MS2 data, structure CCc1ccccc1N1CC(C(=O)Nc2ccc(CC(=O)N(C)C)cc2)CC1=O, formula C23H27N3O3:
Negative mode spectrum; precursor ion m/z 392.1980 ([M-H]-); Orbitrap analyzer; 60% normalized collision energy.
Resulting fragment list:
{"mz": 41.998, "i": 0.053};
{"mz": 53.003, "i": 0.072};
{"mz": 156.081, "i": 0.092};
{"mz": 159.068, "i": 0.438};
{"mz": 174.092, "i": 0.112};
{"mz": 177.103, "i": 0.366};
{"mz": 231.113, "i": 1.000};
{"mz": 259.108, "i": 0.054}
